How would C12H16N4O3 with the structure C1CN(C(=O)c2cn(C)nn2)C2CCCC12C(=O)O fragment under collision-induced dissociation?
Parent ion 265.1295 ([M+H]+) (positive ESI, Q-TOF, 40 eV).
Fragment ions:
196.0975:23 191.1192:15 136.0766:15 135.1048:58 134.0976:27 132.0809:22 122.0970:21 120.0814:32 110.0969:19 108.0814:48 105.0702:15 93.0706:29 91.0546:34 84.0453:100 82.0295:21 77.0394:19
CCS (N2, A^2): 158.3
